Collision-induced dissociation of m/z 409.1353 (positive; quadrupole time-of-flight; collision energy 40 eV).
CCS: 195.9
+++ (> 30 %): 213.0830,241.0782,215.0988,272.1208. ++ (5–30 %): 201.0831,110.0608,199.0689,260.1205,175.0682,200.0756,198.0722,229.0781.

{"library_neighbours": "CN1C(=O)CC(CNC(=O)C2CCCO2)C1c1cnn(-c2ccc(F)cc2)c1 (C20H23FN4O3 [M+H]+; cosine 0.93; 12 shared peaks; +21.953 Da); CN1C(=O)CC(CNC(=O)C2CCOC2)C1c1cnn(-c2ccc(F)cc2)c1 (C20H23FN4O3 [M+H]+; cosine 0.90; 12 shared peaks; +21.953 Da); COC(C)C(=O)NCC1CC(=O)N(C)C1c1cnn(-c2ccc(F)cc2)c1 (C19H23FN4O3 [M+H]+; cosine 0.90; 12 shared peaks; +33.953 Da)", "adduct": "[M+H]+", "neutral_mass": "408.1268", "formula": "C18H21FN4O4S", "smiles": "CN1C(=O)CC(CNC(=O)CS(C)(=O)=O)C1c1cnn(-c2ccc(F)cc2)c1"}
